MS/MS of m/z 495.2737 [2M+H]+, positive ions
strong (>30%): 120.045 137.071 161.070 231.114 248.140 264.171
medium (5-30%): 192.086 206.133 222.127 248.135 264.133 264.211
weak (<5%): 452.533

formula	C13H17N3O2
precursor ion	C26H35N6O4+
groups	amide; primary amine; benzene ring
smiles	NC(=O)c1ccccc1NC(=O)CC1(N)CCC1
instrument	Bruker timsTOF Pro 2
collision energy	40 eV
ccs	225.8
